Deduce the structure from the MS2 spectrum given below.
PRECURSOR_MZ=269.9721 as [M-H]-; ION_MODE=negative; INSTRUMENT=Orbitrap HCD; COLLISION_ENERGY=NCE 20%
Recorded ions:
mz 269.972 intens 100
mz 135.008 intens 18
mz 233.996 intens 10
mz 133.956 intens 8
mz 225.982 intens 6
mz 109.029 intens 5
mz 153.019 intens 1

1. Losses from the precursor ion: ClH (hydrogen chloride) to 233.996
2. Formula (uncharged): C11H7Cl2NO3
3. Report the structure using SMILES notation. O=C(c1cc(Cl)c(Cl)[nH]1)c1c(O)cccc1O
4. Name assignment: Pyoluteorin
